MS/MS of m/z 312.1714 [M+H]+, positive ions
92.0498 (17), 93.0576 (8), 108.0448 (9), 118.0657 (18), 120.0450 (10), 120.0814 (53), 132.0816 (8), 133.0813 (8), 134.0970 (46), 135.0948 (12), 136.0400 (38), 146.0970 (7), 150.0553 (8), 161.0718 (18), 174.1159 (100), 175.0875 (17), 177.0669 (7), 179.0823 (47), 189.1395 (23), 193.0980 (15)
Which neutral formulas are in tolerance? C18H21N3O2 (+2.4 ppm), C17H26ClNO2 (-3.5 ppm), C11H18FN9O (+7.4 ppm); 24 CHNOPSFCl formulas within 10 ppm
Based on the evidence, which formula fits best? C18H21N3O2
Candidate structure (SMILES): c1cccc(N2CCN(Cc3ncccc3C(=O)O)CC2C)c1
MS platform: Bruker timsTOF Pro 2
Energy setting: 40 eV
CCS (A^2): 175.4
